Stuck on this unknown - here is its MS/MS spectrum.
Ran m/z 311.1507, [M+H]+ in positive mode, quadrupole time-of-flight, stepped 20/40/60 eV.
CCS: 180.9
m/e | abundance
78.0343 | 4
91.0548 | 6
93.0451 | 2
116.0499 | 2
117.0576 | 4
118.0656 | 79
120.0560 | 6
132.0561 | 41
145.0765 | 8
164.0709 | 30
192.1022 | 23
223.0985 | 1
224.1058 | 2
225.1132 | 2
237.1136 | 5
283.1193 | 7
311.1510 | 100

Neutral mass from [M+H]+: 311.1507 - 1.0073 = 310.1434 Da.
My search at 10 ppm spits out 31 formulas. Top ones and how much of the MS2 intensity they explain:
C17H18N4O2 +1.4 ppm, 99%
C14H19FN4O3 -2.2 ppm, 92%
C14H22N4O2S -9.4 ppm, 92%
Note: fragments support C17H18N4O2 best. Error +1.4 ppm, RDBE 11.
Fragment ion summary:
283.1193 C15H15N4O2+, loss of ethylene (C2H4)
192.1022 C11H14NO2+, loss of C6H5N3
164.0709 C9H10NO2+, loss of C8H9N3
132.0561 C7H6N3+, loss of C10H13NO2
120.0560 C6H6N3+, loss of C11H13NO2
118.0656 C8H8N+, loss of C9H11N3O2
91.0548 C7H7+, loss of C10H12N4O2; benzyl/tropylium
Bond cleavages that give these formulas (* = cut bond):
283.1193 *OC(=O)CNc1ccc(Cc2nnc3ccccn23)cc1
192.1022 *Cc1ccc(NCC(=O)OCC)cc1
132.0561 *Cc1nnc2ccccn12
120.0560 *c1nnc2ccccn12
Structure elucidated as CCOC(=O)CNc1ccc(Cc2nnc3ccccn23)cc1; its formula is C17H18N4O2.
